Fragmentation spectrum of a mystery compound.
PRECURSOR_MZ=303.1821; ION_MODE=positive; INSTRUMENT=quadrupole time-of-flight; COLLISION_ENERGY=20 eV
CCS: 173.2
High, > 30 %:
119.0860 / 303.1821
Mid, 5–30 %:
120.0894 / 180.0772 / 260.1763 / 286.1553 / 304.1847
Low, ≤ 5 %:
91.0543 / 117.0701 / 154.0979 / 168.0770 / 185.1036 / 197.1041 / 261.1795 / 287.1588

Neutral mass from [M+H]+: 303.1821 - 1.0073 = 302.1748 Da.
My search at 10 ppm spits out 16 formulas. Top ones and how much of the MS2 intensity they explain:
C16H22N4O2 +1.8 ppm, 92%
C13H23FN4O3 -2.0 ppm, 71%
C13H26N4O2S -9.3 ppm, 71%
Of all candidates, C16H22N4O2 explains the product ions best (+1.8 ppm, RDBE 8).
Assigned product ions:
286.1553 C16H20N3O2+, loss of ammonia (H3N)
180.0772 C8H10N3O2+, loss of C8H13N
119.0860 C9H11+, loss of C7H12N4O2
Cleavage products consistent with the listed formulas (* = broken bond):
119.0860 *Cc1ccccc1CC
Result: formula C16H22N4O2, SMILES CCc1ccccc1CNC(=O)Nc1ccn(CCOC)n1
